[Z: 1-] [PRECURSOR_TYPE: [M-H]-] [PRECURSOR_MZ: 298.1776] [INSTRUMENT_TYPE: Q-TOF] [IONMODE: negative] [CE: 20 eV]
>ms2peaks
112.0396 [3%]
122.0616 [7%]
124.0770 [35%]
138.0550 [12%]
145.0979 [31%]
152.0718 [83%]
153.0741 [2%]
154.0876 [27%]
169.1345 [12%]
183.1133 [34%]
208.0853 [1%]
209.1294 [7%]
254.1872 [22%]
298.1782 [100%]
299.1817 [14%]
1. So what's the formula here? C14H25N3O4
2. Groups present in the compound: carboxylic acid, amide, lactam, tertiary amine
3. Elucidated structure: OC(=O)CN(CCN(C)C)C(=O)C1CC(=O)N(C(C)C)C1
